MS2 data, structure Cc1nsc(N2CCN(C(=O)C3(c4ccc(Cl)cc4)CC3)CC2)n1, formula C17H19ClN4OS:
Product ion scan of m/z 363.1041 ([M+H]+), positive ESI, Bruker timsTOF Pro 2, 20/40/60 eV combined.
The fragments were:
mass=151.0314;height=100 C9H8Cl+,mass=116.0623;height=93 C9H8+,mass=115.0547;height=77 C9H7+,
mass=363.1046;height=50 C17H20ClN4OS+,mass=179.0261;height=15 C10H8ClO+,mass=149.0156;height=3 C9H6Cl+,
mass=248.0838;height=2 C14H15ClNO+,mass=101.0171;height=2 C3H5N2S+
CCS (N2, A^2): 180.2
